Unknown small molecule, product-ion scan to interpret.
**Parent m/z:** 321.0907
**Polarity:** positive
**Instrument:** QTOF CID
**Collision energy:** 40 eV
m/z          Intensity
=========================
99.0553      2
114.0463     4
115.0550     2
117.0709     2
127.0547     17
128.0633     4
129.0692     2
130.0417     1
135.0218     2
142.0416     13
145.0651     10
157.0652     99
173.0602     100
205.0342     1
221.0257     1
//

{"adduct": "[M+H]+", "neutral_mass": "320.0831", "precursor_ion": "C15H17N2O4S+", "fragments": "157.0652 C11H9O+, 142.0416 C10H6O+, 127.0547 C10H7+", "formula": "C15H16N2O4S", "rdbe": "9", "groups": "lactam; methoxy; sulfonamide; benzene ring; piperazine", "smiles": "c1cccc2c(OC)ccc(S(=O)(=O)N3CCNC(=O)C3)c12"}
